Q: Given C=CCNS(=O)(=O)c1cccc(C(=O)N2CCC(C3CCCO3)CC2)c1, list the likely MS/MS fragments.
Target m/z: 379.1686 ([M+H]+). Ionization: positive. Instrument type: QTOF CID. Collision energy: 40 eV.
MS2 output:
major (above 30% of base peak): 105.0339, 168.9961, 224.0386. moderate (5-30%): 93.0702, 120.0210, 121.0285, 176.0709, 184.0072, 226.0360. minor (below 5%): 77.0382, 79.0547, 170.9921.
